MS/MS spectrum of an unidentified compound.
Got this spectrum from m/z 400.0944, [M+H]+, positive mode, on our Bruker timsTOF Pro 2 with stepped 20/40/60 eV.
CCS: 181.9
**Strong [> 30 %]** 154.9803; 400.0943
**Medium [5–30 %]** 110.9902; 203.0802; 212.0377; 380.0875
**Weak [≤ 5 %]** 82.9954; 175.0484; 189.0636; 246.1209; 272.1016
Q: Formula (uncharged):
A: C17H16F3N3O3S
Q: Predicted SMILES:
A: O=C(O)c1ccc(C(=O)N2CCCN(c3ccc(C(F)(F)F)cn3)CC2)s1
Q: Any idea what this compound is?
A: 5-{4-[5-(trifluoromethyl)pyridin-2-yl]-1,4-diazepane-1-carbonyl}thiophene-2-carboxylic acid
